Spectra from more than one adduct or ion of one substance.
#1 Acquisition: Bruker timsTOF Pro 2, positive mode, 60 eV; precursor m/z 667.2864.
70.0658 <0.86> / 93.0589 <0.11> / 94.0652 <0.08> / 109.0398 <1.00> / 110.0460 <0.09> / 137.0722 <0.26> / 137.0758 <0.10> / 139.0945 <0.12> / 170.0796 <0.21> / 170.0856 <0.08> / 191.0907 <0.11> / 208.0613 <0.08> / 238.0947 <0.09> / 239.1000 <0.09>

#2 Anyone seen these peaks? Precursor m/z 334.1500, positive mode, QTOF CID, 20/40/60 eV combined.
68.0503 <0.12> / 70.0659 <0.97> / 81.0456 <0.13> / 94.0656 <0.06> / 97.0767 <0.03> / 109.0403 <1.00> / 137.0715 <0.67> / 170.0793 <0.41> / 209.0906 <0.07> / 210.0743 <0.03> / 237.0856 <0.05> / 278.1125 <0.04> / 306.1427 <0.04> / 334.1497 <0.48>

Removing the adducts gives 333.1396 from 667.2864 as [2M+H]+; 333.1427 from 334.1500 as [M+H]+.
Question: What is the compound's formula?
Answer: C13H18F3N5O2
Question: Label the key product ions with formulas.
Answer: from the [2M+H]+ precursor, 70.0658 C4H8N+
Question: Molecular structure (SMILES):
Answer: CC1C(C(F)(F)F)OCCN1C(=O)c1cn(C2CCNC2)nn1
